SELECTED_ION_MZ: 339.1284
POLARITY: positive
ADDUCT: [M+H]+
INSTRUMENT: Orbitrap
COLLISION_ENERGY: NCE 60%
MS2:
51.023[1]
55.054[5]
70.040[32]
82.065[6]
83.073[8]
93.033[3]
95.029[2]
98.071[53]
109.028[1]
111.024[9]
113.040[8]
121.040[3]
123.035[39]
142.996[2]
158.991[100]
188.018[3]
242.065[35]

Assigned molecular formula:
C15H19FN4O2S
Write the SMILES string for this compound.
CCn1cnnc1C1CCCCN1S(=O)(=O)c1ccccc1F
Name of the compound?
2-(4-ETHYL-4H-1,2,4-TRIAZOL-3-YL)-1-(2-FLUOROBENZENESULFONYL)PIPERIDINE
